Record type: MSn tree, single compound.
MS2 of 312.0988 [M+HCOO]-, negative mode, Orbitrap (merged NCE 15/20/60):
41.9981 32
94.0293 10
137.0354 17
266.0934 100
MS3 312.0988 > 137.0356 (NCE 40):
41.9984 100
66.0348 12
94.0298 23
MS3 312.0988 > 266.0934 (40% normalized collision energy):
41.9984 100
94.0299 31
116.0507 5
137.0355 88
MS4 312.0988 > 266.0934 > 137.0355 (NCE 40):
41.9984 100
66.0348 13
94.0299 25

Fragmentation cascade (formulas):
C16H14N3O4- -(C10H9NO2)-> C6H5N2O2-
C16H14N3O4- -(CH2O2)-> C15H12N3O2- -(C9H7N)-> C6H5N2O2-
Formula	C15H13N3O2
Smiles	c12ccccc1cc(CNC(=O)c1cc[nH]c(=O)c1)[nH]2
